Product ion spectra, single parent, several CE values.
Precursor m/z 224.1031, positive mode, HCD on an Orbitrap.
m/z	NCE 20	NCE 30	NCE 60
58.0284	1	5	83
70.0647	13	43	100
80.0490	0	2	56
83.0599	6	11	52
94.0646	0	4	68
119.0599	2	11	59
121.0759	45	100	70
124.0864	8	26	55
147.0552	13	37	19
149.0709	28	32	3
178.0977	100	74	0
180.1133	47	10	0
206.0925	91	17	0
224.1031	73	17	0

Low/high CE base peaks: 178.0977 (C9H12N3O+) / 70.0647 (C4H8N+).
Give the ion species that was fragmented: [M+H]+. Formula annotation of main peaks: 206.0925 C10H12N3O2+, 180.1133 C9H14N3O+, 178.0977 C9H12N3O+, 149.0709 C8H9N2O+, 147.0552 C8H7N2O+, 124.0864 C6H10N3+, 121.0759 C7H9N2+, 119.0599 C7H7N2+. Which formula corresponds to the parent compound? C10H13N3O3. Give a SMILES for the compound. CN1C(=O)CC(C(=O)O)C1c1cnn(C)c1.
